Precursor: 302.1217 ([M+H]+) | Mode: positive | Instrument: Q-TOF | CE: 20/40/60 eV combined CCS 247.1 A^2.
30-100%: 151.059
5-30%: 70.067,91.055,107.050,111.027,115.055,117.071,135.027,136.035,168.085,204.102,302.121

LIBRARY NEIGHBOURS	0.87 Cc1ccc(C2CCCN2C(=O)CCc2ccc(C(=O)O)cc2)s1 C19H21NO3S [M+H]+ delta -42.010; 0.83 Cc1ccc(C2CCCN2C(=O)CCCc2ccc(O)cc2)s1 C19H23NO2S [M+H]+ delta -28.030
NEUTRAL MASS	301.1136
CANDIDATE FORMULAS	C8H21FN5O2PS (+2.2 ppm), C17H19NO2S (+2.6 ppm), C12H17F2N5S (-9.5 ppm), C10H20FNO8 (-9.5 ppm), C11H24ClNO4S (+9.9 ppm); 36 CHNOPSFCl formulas within 10 ppm
FORMULA	C17H19NO2S
FRAGMENTS	168.085 C9H14NS+, 151.059 C9H11S+, 111.027 C6H7S+, 107.050 C7H7O+, 70.067 C4H8N+
SMILES	Cc1ccc(C2CCCN2C(=O)Cc2cccc(O)c2)s1
